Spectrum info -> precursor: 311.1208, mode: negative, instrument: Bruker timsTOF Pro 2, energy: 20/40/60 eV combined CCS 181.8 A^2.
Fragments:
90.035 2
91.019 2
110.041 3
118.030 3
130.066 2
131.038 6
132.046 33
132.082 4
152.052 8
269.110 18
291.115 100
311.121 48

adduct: [M-H]-
formula: C18H17FN2O2
groups: amide; benzene ring; aryl fluoride
smiles: c1(NC(C)=O)cc(C(=O)Nc2ccc3c(c2)CCC3)ccc1F
